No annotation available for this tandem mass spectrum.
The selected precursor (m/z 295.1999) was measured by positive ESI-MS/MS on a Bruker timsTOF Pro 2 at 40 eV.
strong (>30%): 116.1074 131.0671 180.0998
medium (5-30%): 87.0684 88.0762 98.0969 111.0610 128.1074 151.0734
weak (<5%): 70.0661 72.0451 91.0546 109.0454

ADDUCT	[M+H]+
FORMULA	C14H25F3N2O
SMILES	CCNC(=O)C(C)(C)CNC1CCCC(C(F)(F)F)C1
NAME	N-ethyl-2,2-dimethyl-3-{[3-(trifluoromethyl)cyclohexyl]amino}propanamide
